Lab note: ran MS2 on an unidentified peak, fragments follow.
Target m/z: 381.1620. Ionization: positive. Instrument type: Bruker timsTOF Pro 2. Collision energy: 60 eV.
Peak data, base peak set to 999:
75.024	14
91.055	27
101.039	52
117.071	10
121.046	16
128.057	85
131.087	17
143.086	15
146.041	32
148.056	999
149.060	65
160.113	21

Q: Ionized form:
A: [M+H]+
Q: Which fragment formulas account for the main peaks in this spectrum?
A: 148.056 C9H7FN+; 146.041 C9H5FN+
Q: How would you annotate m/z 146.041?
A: C9H5FN+
Q: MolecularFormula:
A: C22H21FN2O3
Q: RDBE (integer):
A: 13
Q: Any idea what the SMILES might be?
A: O=C(Cc1c[nH]c2ccc(F)cc12)N1CCC(C(=O)O)(c2ccccc2)CC1
